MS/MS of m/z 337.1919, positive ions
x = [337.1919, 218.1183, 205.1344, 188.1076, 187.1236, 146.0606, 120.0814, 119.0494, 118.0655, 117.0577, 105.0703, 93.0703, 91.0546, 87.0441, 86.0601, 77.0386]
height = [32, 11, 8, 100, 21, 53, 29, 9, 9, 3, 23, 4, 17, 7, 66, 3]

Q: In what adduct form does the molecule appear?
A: [M+H]+
Q: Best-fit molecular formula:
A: C21H24N2O2
Q: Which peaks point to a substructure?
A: 91.0546 = benzyl/tropylium, 77.0386 = phenyl
Q: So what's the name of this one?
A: N-[4-(2,3-dihydro-1H-isoindol-2-yl)-4-oxobutyl]-3-phenylpropanamide
Q: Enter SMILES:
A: C(CC(=O)NCCCC(=O)N1Cc2ccccc2C1)c1ccccc1
Q: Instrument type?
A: Bruker timsTOF Pro 2
Q: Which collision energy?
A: stepped 20/40/60 eV
Q: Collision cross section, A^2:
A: 183.4
